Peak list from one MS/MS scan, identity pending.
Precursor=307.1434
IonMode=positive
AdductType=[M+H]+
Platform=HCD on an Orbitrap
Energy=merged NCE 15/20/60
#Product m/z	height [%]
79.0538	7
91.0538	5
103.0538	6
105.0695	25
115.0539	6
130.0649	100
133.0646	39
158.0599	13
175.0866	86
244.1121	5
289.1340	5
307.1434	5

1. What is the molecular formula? C19H18N2O2
2. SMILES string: c12ccccc1[nH]cc2CC(=O)NC1c2ccccc2CC1O
3. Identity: N-[(1R,2S)-2-hydroxy-2,3-dihydro-1H-inden-1-yl]-2-(1H-indol-3-yl)acetamide
